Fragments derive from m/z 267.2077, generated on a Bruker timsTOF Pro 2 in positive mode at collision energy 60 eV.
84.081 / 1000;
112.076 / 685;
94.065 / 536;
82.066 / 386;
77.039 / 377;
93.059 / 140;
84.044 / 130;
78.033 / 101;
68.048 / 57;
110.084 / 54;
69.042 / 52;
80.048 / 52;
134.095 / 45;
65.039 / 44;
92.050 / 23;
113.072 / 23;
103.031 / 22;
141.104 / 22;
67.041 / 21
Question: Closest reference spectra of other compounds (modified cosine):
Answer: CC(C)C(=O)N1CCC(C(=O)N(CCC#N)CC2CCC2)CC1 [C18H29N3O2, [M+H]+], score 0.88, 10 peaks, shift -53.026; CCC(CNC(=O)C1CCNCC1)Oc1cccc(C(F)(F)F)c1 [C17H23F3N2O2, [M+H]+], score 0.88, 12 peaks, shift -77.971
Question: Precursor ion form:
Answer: [M+H]+
Question: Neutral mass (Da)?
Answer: 266.1994
Question: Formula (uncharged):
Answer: C15H26N2O2
Question: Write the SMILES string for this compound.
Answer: CC(C)(C)C(=O)N1CCC(C(=O)NCC2CC2)CC1
